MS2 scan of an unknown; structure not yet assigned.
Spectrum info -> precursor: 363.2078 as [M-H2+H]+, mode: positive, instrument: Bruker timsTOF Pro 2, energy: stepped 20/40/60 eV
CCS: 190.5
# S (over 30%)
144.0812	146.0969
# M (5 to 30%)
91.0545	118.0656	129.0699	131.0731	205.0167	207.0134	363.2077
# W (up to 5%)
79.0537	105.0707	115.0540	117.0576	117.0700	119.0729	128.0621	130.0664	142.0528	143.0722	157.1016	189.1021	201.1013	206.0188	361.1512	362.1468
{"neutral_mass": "364.2151", "precursor_ion": "C23H27N2O2+", "fragments": "146.0969 C10H12N+; 144.0812 C10H10N+; 142.0528 C9H6N2+; 131.0731 C9H9N+; 130.0664 C9H8N+; 129.0699 C10H9+; 118.0656 C8H8N+; 91.0545 C7H7+", "formula": "C23H28N2O2", "rdbe": "11", "groups": "amide, aniline nitrogen, benzene ring", "smiles": "CC(C(=O)NCC1(c2ccccc2)CCOCC1)N1CCc2ccccc21", "name": "2-(2,3-dihydro-1H-indol-1-yl)-N-[(4-phenyloxan-4-yl)methyl]propanamide"}
